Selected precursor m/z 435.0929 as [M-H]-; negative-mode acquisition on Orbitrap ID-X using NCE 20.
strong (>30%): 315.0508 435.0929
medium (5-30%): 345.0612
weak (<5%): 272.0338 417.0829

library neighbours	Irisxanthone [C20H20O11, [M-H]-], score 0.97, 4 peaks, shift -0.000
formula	C20H20O11
rdbe	11
smiles	COc1cc2c(=O)c3c(O)c(C4OC(CO)C(O)C(O)C4O)c(O)cc3oc2cc1O
name	7-O-Methylmangiferin
main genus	Polygala
